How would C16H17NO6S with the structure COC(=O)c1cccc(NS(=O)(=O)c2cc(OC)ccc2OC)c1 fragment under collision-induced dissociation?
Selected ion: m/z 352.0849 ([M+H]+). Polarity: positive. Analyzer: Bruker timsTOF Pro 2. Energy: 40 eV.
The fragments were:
MEDIUM:
92.0259 [C6H4O+]	94.0416 [C6H6O+]	166.0503
LARGE:
77.0386 [C6H5+]	107.0495 [C7H7O+]	109.0650 [C7H9O+]	120.0447 [C7H6NO+]	123.0446 [C7H7O2+]	135.0320 [C7H5NO2+]	138.0680 [C8H10O2+]	150.0555 [C8H8NO2+]	151.0629 [C8H9NO2+]
